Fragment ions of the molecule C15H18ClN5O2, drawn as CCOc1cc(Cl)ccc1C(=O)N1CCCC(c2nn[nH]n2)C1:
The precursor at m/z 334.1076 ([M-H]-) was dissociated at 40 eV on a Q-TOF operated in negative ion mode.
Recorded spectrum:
intense (30-100%):
126.995 [C6H4ClO-] / 170.001 [C7H5ClNO2-] / 196.017 [C9H7ClNO2-] / 260.060 / 250.065 [C13H13ClNO2-]
moderate (5-30%):
217.005 [C12H6ClO2-] / 125.987 / 236.049 [C12H11ClNO2-]
CCS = 179.9
